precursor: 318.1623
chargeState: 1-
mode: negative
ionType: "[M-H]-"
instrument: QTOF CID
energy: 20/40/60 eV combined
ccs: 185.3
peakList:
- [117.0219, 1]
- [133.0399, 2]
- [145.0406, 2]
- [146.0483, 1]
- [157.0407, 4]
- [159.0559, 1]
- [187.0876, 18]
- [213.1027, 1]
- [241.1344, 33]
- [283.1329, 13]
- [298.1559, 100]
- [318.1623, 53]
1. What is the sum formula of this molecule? C17H22FN3O2
2. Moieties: amide, lactam, aniline nitrogen, benzene ring, pyrrolidine, aryl fluoride
3. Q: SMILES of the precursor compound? N1(c2cccc(F)c2NC(=O)C2CCCC(=O)N2C)CCCC1
